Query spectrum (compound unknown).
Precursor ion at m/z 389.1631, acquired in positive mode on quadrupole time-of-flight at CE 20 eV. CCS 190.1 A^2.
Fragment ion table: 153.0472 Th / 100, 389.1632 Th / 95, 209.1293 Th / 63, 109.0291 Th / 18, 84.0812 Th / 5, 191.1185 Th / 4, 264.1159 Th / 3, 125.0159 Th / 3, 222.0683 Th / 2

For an [M+H]+ ion, the uncharged species has mass 389.1631 - 1.0073 = 388.1558 Da.
Elemental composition C21H25ClN2O3 (+1.2 ppm, RDBE 10), picked from 117 formulas within 10 ppm.
Fragment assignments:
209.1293 C11H17N2O2+, loss of C10H9ClO
191.1185 C11H15N2O+, loss of C10H11ClO2
153.0472 C9H10Cl+, loss of C12H16N2O3
109.0291 C6H5O2+, loss of C15H21ClN2O
84.0812 C5H10N+, loss of C16H16ClNO3; tetrahydropyridinium (piperidine type)
Q: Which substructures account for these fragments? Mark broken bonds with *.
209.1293 *N1CCC(NC(=O)c2ccoc2C)CC1
153.0472 *C(C)(C)c1ccc(Cl)cc1
109.0291 *C(=O)c1ccoc1C
84.0812 *C1CCN(*)CC1
Output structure Cc1occc1C(=O)NC1CCN(C(=O)C(C)(C)c2ccc(Cl)cc2)CC1, formula C21H25ClN2O3.
